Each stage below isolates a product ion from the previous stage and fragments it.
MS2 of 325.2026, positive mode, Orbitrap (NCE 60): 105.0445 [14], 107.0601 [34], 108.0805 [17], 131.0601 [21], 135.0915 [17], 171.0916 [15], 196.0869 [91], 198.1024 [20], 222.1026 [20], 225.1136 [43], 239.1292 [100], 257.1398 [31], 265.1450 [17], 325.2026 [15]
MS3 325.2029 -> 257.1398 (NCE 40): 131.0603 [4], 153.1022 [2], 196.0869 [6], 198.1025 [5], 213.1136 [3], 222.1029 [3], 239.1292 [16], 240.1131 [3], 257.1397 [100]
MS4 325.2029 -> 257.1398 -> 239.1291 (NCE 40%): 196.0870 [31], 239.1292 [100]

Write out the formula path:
C19H25N4O+ -(C5H8)-> C14H17N4O+ -(H2O)-> C14H15N4+
Which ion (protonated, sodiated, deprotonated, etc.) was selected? [M+H]+
So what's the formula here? C19H24N4O
Tentative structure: CC(C)C1CN(c2nc(-c3ccccn3)nc3c2CCC3)CCO1
Compound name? 2-(propan-2-yl)-4-[2-(pyridin-2-yl)-5H,6H,7H-cyclopenta[d]pyrimidin-4-yl]morpholine
